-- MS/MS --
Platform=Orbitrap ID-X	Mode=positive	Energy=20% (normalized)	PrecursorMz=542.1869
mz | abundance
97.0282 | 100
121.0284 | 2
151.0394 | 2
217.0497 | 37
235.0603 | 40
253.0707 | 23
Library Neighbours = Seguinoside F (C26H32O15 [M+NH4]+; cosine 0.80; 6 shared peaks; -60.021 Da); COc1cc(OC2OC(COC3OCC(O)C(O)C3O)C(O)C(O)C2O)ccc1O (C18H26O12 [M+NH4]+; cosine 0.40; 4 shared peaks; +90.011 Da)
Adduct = [M+NH4]+
Formula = C24H28O13
Fragments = 235.0603 C12H11O5+; 217.0497 C12H9O4+; 97.0282 C5H5O2+
Rdbe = 11
Groups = ester, phenol, alcohol, glycoside, benzene ring
Smiles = O=C(OCC1(O)COC(OC2C(Oc3ccc(O)cc3)OC(CO)C(O)C2O)C1O)c1ccc(O)cc1
Reported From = Myrsine seguinii
